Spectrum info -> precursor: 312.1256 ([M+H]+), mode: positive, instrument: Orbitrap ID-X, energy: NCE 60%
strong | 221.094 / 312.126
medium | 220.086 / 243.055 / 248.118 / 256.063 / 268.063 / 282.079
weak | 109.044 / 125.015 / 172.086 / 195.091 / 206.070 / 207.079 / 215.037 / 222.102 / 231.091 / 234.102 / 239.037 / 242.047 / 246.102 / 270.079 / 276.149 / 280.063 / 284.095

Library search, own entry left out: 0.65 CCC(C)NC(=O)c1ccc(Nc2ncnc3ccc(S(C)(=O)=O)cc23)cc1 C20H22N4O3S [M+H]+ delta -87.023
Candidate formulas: C18H18ClN3 (-1.9 ppm), C8H18FN7O3S (+2.4 ppm), C15H21NO4S (-2.6 ppm), C13H15F2N5O2 (-3.4 ppm); 16 CHNOPSFCl formulas within 5 ppm
Deduce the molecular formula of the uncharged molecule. C18H18ClN3
For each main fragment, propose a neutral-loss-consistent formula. 282.079 C16H13ClN3+; 268.063 C15H11ClN3+; 256.063 C14H11ClN3+; 248.118 C16H14N3+; 243.055 C13H10ClN3+; 221.094 C14H11N3+; 220.086 C14H10N3+; 207.079 C13H9N3+
What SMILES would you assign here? CCC1CCc2nc(N)c(C#N)c(-c3ccccc3Cl)c2C1
